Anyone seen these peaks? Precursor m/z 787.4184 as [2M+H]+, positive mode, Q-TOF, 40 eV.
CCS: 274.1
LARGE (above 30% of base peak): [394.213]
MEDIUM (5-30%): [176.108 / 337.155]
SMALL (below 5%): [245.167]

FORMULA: C23H27N3O3
PRECURSOR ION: C46H55N6O6+
SMILES: CC1(C)CN(CC(=O)NCc2cccc(C(=O)NC3CC3)c2)c2ccccc2O1
